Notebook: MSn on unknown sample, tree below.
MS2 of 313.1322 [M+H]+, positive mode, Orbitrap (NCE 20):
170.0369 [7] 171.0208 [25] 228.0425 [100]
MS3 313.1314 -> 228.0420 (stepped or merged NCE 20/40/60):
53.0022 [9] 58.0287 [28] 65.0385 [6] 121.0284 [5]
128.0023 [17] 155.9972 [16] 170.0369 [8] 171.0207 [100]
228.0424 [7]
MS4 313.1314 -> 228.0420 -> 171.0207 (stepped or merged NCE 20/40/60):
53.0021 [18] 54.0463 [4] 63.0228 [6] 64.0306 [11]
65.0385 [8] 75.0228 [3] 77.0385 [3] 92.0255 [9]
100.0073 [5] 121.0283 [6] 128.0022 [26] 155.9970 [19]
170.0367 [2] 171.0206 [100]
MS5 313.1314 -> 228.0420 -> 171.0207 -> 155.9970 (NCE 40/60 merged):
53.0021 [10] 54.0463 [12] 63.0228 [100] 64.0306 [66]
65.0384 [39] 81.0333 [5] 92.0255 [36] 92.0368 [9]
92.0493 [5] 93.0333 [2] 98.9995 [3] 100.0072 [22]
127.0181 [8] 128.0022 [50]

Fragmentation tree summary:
C15H22ClN2O3+ -(C5H11N)-> C10H11ClNO3+ -(C2H3NO)-> C8H8ClO2+ -(CH3)-> C7H5ClO2+
1. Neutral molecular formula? C15H21ClN2O3
2. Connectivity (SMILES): COc1cc(CNC2CCCC2)cc(Cl)c1OCC(N)=O
3. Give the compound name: 2-{2-chloro-4-[(cyclopentylamino)methyl]-6-methoxyphenoxy}acetamide
